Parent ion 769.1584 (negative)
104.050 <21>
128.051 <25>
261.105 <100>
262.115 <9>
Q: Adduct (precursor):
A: [2M-H]-
Q: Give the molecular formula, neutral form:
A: C17H15N5O4S
Q: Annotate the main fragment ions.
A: 104.050 C7H6N-
Q: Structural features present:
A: sulfone, methoxy, nitrile, benzene ring
Q: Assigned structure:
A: COc1cc(C#N)ccc1OCc1nnnn1-c1ccc(S(C)(=O)=O)cc1
Q: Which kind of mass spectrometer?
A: Bruker timsTOF Pro 2
Q: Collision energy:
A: 60 eV
Q: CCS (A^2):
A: 265.2
